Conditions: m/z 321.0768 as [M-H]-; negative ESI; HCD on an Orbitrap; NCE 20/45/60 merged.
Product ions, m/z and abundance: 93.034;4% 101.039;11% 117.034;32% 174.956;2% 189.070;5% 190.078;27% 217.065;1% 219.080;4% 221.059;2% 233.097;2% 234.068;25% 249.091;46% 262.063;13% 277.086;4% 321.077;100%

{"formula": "C19H14O5", "name": "vulpinic acid", "smiles": "COC(=O)C(=C1OC(=O)C(c2ccccc2)=C1O)c1ccccc1", "reported_from": "Pulveroboletus ravenelii, Tylimanthus tenellus, Letharia vulpina, among others"}
